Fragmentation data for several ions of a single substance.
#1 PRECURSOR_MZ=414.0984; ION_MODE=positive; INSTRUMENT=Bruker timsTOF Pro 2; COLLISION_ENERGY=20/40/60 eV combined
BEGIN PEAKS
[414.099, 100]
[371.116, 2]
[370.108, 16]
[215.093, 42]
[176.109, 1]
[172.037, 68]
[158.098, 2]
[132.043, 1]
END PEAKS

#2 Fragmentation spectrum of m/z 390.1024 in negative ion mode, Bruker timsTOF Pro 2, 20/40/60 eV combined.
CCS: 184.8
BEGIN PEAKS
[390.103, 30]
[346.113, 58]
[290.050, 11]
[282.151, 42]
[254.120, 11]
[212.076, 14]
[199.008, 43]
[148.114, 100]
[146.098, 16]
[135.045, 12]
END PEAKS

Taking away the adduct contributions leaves 391.1092 from 414.0984 as [M+Na]+; 391.1097 from 390.1024 as [M-H]-.
FORMULA: C19H21NO6S
FRAGMENTS: from the [M-H]- precursor, 346.113 C18H20NO4S-; 212.076 C10H14NO2S-; 199.008 C8H7O4S-; 148.114 C10H14N-; 146.098 C10H12N-
NAME: 2-(N-butyl-2,3-dihydro-1,4-benzodioxine-6-sulfonamido)benzoic acid
SMILES: CCCCN(c1ccccc1C(=O)O)S(=O)(=O)c1ccc2c(c1)OCCO2
